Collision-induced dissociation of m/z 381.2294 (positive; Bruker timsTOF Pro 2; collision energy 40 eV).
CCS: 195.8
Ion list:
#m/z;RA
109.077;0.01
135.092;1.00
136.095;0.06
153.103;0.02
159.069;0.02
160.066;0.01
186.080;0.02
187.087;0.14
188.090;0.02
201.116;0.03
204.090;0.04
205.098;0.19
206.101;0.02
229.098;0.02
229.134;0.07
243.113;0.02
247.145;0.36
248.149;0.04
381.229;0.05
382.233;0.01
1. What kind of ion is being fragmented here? [M+H]+
2. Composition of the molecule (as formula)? C22H28N4O2
3. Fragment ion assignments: 247.145 C14H19N2O2+; 229.134 C14H17N2O+; 204.090 C11H12N2O2+; 187.087 C11H11N2O+; 135.092 C8H11N2+
4. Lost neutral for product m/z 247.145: C8H10N2
5. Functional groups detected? benzene ring; pyridine; morpholine; pyrazole
6. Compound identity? 4-{2-[(3,5-dimethyl-1H-pyrazol-1-yl)methyl]morpholin-4-yl}-8-propoxyquinoline
7. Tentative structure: C1CN(c2ccnc3c(OCCC)cccc23)CC(Cn2nc(C)cc2C)O1
